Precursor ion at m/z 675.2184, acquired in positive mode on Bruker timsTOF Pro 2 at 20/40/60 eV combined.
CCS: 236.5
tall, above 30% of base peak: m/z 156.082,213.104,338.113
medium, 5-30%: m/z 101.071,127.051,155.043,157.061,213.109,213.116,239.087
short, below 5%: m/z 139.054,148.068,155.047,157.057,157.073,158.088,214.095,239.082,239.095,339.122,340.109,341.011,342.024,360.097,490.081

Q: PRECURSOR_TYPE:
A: [2M+H]+
Q: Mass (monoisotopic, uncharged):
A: 337.1050
Q: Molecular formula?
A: C13H15F4N3O3
Q: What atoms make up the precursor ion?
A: C26H31F8N6O6+
Q: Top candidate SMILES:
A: O=C(CNC(=O)NCCOc1ccc(F)cc1)NCC(F)(F)F
